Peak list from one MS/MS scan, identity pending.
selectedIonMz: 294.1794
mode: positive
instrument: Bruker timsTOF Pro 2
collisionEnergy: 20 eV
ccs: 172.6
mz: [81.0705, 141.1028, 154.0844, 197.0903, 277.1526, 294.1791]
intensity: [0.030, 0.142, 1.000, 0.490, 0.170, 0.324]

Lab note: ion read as [M+H]+, so M = 294.1794 - 1.0073 = 293.1721 Da.
14 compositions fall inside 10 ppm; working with C13H22F3N3O (+2.1 ppm; RDBE 3).
So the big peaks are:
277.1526 C13H20F3N2O+, loss of ammonia (H3N)
197.0903 C7H12F3N2O+, loss of C6H11N
154.0844 C6H11F3N+, loss of C7H12N2O
141.1028 C7H13N2O+, loss of C6H10F3N
81.0705 C6H9+, loss of C7H14F3N3O
Structural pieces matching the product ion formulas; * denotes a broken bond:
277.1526 *CC1CCC(NC(=O)N2CC(C)(CC(F)(F)F)C2)C1
197.0903 *NC(=O)N1CC(C)(CC(F)(F)F)C1
154.0844 *N1CC(C)(CC(F)(F)F)C1
141.1028 *C(=O)NC1CCC(CN)C1
The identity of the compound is CC1(CC(F)(F)F)CN(C(=O)NC2CCC(CN)C2)C1, formula C13H22F3N3O.
